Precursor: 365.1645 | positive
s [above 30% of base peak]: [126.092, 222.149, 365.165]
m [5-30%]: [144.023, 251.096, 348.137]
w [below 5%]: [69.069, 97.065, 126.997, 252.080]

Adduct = [M+H]+
Formula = C17H24N4O3S
Neutral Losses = H3N (ammonia) to 348.137
Smiles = NC(=O)c1cnc(NC(=O)C2CCC(NC(=O)C3CCCC3)CC2)s1
Instrument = Bruker timsTOF Pro 2
Collision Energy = 20 eV
Ccs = 188.8
